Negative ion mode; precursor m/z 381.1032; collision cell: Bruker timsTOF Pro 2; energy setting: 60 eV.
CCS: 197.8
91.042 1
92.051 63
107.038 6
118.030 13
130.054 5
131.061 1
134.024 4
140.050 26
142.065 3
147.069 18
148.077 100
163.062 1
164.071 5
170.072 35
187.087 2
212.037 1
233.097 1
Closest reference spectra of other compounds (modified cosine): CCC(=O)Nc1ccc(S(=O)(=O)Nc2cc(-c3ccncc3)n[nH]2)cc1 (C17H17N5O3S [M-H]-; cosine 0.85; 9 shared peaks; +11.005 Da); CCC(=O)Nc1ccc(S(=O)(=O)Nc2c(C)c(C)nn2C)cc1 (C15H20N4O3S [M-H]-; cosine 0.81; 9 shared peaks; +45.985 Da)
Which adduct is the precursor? [M-H]-
Formula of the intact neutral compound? C19H18N4O3S
SMILES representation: CCC(=O)Nc1ccc(S(=O)(=O)Nc2ccc(-c3ccccc3)nn2)cc1
